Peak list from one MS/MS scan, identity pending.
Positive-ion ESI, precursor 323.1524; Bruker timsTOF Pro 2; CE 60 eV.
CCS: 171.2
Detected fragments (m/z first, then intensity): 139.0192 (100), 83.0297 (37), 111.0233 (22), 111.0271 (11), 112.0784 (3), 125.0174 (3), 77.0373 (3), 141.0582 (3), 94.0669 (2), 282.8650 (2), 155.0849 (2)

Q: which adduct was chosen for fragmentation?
[M+H]+
Composition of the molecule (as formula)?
C15H19FN4O3
Can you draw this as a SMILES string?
CN(C)Cc1nc(C(C)(C)NC(=O)c2ccc(F)cc2O)no1
